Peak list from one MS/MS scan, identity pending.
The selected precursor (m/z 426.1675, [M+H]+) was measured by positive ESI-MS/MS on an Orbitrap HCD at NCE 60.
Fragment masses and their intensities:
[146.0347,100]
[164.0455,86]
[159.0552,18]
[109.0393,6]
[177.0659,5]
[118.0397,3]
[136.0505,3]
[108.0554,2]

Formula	C23H19N7O2
Smiles	Cc1cc(NC(=O)c2nn(C)c3ccccc23)ccc1NC(=O)c1cnn2cccnc12
